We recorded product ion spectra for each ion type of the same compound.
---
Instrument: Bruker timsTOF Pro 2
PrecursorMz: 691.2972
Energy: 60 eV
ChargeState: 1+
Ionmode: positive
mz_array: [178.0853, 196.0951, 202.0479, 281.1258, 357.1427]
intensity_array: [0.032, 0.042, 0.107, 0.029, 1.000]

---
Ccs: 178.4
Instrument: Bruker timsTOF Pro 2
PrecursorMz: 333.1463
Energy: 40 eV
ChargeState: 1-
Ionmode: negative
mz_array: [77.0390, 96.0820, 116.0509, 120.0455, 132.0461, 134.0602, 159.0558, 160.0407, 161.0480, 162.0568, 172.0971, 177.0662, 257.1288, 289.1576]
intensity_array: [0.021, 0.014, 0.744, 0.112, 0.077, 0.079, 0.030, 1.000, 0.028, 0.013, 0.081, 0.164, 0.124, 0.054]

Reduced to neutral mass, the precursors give 334.1540 from 691.2972 as [2M+Na]+; 334.1536 from 333.1463 as [M-H]-.
Which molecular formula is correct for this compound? C17H22N2O5
Major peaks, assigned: from the [M-H]- precursor, 257.1288 C15H17N2O2-; 177.0662 C9H9N2O2-; 160.0407 C9H6NO2-; 120.0455 C7H6NO-; 116.0509 C8H6N-
Structure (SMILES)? COCC1(C(=O)O)CCCN(C(=O)CNC(=O)c2ccccc2)C1
